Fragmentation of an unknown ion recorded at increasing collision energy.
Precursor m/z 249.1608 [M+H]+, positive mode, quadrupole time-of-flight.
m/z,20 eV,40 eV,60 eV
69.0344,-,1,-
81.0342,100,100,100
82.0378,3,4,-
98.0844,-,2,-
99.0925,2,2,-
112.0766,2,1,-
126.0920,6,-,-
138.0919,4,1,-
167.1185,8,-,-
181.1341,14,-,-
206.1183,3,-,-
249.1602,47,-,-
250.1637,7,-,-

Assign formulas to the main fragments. 181.1341 C10H17N2O+, 81.0342 C5H5O+. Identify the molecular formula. C14H20N2O2. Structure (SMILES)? O=C(C1CC1)N1CCCN(Cc2ccco2)CC1.
